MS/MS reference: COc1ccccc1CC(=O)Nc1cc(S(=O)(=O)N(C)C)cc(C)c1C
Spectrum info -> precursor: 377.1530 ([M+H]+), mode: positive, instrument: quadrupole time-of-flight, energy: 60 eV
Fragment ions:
abundant, over 30%: [91.0544 [C7H7+]	121.0652 [C8H9O+]	210.0918]
less abundant, 5 to 30%: [134.0966 [C9H12N+]	182.0962	194.0964	224.1071 [C15H14NO+]	225.1147]
Ion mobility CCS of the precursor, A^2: 193.7
